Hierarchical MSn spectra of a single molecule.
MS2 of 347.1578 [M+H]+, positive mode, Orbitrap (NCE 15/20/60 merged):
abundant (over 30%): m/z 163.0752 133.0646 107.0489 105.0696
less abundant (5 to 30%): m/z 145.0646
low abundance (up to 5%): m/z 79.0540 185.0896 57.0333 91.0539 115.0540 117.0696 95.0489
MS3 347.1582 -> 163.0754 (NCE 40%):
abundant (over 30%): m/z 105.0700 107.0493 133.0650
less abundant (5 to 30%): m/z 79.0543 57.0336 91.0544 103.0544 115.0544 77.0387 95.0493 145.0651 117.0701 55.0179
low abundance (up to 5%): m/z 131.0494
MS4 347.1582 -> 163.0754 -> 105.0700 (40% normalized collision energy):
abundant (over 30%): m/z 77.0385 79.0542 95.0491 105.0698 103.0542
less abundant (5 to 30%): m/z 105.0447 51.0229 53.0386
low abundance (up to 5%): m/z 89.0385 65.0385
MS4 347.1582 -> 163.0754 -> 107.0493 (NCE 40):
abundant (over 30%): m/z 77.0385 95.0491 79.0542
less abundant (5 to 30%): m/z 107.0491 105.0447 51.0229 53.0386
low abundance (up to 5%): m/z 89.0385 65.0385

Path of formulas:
C16H22F3N2O3+ -(C6H11F3N2O)-> C10H11O2+ -(C2H2O2)-> C8H9+
C16H22F3N2O3+ -(C6H11F3N2O)-> C10H11O2+ -(C3H4O)-> C7H7O+
FORMULA	C16H21F3N2O3
SMILES	CC(C)C(NC(=O)NC1c2ccccc2OCC1CO)C(F)(F)F
